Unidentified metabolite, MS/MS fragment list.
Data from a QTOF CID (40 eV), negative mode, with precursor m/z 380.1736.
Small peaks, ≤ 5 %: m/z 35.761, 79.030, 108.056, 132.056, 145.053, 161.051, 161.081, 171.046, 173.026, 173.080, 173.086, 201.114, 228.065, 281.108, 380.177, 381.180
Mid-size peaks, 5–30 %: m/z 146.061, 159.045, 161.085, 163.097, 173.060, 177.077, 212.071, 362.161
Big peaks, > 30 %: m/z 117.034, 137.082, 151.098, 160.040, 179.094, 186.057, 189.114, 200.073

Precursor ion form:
[M-H]-
Which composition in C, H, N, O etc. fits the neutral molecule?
C20H23N5O3
Canonical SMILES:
CN(C)c1cc(N2CC(O)CC2CNC(=O)c2ccc3ccoc3c2)ncn1
